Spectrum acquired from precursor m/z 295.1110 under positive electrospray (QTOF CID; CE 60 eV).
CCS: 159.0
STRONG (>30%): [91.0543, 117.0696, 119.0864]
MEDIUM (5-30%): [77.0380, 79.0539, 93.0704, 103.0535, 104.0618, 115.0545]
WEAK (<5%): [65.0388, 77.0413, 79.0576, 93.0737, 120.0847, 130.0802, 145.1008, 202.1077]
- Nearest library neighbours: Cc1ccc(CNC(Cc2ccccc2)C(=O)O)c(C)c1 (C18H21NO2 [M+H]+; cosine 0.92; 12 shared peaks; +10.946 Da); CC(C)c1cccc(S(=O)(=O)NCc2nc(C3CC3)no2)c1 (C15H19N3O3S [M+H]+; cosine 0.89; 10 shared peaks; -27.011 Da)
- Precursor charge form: [M+H]+
- Formula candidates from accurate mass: C14H18N2O3S (-0.3 ppm), C22H14O (-2.5 ppm), C11H17ClF2N4O (-7.4 ppm), C10H19F4O3P (+10.0 ppm); 39 CHNOPSFCl formulas within 10 ppm
- State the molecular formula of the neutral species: C14H18N2O3S
- Annotate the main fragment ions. 119.0864 C9H11+, 117.0696 C9H9+, 104.0618 C8H8+, 103.0535 C8H7+, 91.0543 C7H7+
- Key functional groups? sulfone, benzene ring
- Candidate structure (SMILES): Cc1ccc(C)c(CS(=O)(=O)C(C)c2nnc(C)o2)c1
